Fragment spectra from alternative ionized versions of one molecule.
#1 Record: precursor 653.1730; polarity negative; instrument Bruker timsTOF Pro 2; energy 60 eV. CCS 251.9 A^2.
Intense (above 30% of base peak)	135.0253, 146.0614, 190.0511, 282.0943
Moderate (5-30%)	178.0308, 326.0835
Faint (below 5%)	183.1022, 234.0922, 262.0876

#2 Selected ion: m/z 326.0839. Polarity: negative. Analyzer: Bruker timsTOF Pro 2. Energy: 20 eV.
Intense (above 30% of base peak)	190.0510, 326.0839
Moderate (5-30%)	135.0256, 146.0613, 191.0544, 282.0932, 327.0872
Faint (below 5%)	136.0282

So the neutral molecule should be 327.0901 from 653.1730 as [2M-H]-; 327.0912 from 326.0839 as [M-H]-.
- Identify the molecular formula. C18H14FNO4
- Product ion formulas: from the [2M-H]- precursor, 326.0835 C18H13FNO4-, 190.0511 C10H8NO3-, 178.0308 C9H5FNO2-, 146.0614 C9H8NO-, 135.0253 C8H4FO-
- Identify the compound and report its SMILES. C(=O)(Nc1cc(C(=O)O)c(C)cc1C)c1cc2cccc(F)c2o1
